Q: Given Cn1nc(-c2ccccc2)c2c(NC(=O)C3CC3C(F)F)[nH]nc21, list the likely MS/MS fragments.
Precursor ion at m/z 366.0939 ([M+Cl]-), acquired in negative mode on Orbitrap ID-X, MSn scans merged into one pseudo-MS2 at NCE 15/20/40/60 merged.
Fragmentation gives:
41.998/13;64.007/4;
65.014/5;79.030/6;
168.057/5;182.060/24;
183.068/4;197.083/54;
330.117/100
